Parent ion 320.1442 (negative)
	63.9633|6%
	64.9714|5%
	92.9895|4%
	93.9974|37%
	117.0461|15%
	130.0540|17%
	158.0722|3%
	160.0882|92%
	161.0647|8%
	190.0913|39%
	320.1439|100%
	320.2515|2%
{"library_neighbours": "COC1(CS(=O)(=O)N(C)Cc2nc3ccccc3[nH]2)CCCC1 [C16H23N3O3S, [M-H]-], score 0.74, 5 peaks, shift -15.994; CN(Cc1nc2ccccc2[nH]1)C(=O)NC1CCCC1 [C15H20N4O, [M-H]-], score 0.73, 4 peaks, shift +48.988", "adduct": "[M-H]-", "formula": "C16H23N3O2S", "groups": "sulfonamide, benzene ring, imidazole", "smiles": "CN(Cc1nc2ccccc2[nH]1)S(=O)(=O)CCC1CCCC1", "name": "N-[(1H-1,3-benzodiazol-2-yl)methyl]-2-cyclopentyl-N-methylethane-1-sulfonamide", "instrument": "Bruker timsTOF Pro 2", "collision_energy": "stepped 20/40/60 eV", "ccs": "172.1"}
